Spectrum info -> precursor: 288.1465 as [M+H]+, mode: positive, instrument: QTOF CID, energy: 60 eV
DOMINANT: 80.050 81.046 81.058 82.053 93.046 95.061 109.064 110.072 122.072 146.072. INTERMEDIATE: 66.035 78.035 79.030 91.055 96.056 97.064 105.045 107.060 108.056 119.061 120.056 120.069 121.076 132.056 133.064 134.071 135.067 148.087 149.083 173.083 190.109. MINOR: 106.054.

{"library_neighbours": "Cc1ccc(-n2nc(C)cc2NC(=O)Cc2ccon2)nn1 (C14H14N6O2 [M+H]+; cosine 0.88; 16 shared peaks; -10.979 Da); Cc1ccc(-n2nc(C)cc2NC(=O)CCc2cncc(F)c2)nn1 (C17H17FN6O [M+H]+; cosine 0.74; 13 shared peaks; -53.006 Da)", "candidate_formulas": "C11H18FN5O3 (-0.5 ppm), C13H22ClN3O2 (-2.9 ppm), C14H17N5O2 (+3.5 ppm), C14H25NOS2 (+5.1 ppm), C10H23ClFN3O3 (-6.9 ppm); 19 CHNOPSFCl formulas within 10 ppm", "formula": "C14H17N5O2", "smiles": "Cc1ccc(-n2nc(C)cc2NC(=O)C2CCOC2)nn1"}
